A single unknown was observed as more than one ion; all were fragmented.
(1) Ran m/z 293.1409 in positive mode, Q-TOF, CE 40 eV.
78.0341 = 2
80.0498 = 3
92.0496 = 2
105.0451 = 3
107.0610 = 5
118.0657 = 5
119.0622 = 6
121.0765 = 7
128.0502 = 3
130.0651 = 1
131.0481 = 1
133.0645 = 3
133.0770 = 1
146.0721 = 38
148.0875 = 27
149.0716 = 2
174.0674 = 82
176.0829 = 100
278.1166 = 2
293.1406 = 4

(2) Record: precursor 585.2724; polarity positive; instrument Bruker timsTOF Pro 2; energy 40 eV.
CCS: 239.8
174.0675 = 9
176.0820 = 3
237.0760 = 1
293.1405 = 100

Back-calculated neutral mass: 292.1336 from 293.1409 as [M+H]+, 292.1326 from 585.2724 as [2M+H]+.
formula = C17H16N4O
fragments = from the [M+H]+ precursor, 176.0829 C9H10N3O+; 174.0674 C9H8N3O+; 148.0875 C8H10N3+; 146.0721 C8H8N3+; 118.0657 C8H8N+
smiles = Cc1nn(C)c2ncc(C(=O)N3CCc4ccccc43)cc12
